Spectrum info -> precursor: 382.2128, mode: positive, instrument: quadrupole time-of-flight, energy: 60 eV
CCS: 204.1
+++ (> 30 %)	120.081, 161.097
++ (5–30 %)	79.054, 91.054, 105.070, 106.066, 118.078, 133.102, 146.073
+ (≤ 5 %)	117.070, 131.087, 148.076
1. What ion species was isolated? [M+H]+
2. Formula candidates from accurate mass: C22H27N3O3 (+0.7 ppm), C10H24F5N9O (+8.2 ppm), C19H28F5NO (-9.4 ppm); 50 CHNOPSFCl formulas within 10 ppm
3. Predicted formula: C22H27N3O3
4. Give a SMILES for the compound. CNC(=O)C(NC(=O)CNC(=O)c1ccc(C(C)(C)C)cc1)c1ccccc1
